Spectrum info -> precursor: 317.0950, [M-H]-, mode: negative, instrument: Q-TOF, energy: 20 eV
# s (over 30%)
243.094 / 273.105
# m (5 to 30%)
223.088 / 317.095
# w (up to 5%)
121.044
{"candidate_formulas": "C16H15FN2O4 (+2.2 ppm), C17H16F2N2S (+6.4 ppm), C9H24ClN4O2PS (-7.3 ppm), C14H23ClN2S2 (+9.9 ppm); 69 CHNOPSFCl formulas within 10 ppm", "formula": "C16H15FN2O4", "groups": "carboxylic acid, amide, methoxy, benzene ring, pyridine, aryl fluoride", "smiles": "COc1ccc(C(C)NC(=O)c2ccnc(C(=O)O)c2)cc1F", "name": "4-{[1-(3-fluoro-4-methoxyphenyl)ethyl]carbamoyl}pyridine-2-carboxylic acid"}
